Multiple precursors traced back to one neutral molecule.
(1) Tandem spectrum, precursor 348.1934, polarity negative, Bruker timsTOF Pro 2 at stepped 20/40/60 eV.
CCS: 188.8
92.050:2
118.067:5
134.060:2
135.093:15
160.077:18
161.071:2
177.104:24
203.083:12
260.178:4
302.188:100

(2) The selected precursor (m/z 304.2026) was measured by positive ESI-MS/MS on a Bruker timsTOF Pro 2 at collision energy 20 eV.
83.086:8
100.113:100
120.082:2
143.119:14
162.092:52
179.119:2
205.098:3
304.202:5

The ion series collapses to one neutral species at 303.1952 from 348.1934 as [M+HCOO]-, 303.1953 from 304.2026 as [M+H]+.
formula	C17H25N3O2
fragments	from the [M+HCOO]- precursor, 302.188 C17H24N3O2-; 203.083 C11H11N2O2-; 177.104 C10H13N2O-; 160.077 C10H10NO-; 135.093 C8H11N2-
smiles	CC(=O)Nc1cccc(C(C)NC(=O)NC2CCCCC2)c1
